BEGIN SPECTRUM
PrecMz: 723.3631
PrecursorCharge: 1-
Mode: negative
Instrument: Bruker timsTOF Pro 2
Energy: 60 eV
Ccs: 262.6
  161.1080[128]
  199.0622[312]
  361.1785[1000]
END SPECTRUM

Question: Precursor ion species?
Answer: [2M-H]-
Question: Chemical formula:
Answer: C20H22N6O
Question: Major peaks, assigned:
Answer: 361.1785 C20H21N6O-; 199.0622 C10H7N4O-; 161.1080 C10H13N2-
Question: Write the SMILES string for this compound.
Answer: Cn1nccc1C12CCC(C1)C2C(=O)NCc1cccc(-c2nnc[nH]2)c1
